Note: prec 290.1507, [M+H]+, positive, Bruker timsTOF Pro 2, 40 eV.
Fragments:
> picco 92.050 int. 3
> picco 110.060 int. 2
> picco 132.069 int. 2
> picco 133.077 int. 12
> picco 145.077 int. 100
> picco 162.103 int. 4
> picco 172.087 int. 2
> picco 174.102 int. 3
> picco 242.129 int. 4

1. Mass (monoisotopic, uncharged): 289.1426
2. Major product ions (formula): 242.129 C14H16N3O+; 174.102 C10H12N3+; 162.103 C9H12N3+; 145.077 C9H9N2+; 133.077 C8H9N2+; 92.050 C6H6N+
3. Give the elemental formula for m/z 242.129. C14H16N3O+
4. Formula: C15H19N3O3
5. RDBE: 8
6. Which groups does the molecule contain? amide; alcohol; benzene ring; imidazole
7. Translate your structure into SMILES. c1cccc2nc(CCNC(=O)C3(O)CCOCC3)[nH]c12
